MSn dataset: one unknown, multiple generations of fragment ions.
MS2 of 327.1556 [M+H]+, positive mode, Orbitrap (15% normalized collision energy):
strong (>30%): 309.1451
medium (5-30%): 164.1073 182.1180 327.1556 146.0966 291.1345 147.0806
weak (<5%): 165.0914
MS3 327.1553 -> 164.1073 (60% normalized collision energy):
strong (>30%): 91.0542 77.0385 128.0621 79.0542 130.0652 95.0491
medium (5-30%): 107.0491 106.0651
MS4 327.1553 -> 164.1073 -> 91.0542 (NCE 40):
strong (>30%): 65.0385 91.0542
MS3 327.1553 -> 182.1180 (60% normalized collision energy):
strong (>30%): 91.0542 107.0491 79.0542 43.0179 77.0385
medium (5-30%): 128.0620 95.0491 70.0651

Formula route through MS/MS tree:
C15H23N2O6+ -(C5H9NO5)-> C10H14NO+ -(C3H7NO)-> C7H7+
C15H23N2O6+ -(C5H7NO4)-> C10H16NO2+
Q: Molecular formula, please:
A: C15H22N2O6
Q: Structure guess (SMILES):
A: CC(NC(=O)C(N)CC(O)C(=O)O)C(O)C12CC1CC=CC2=O
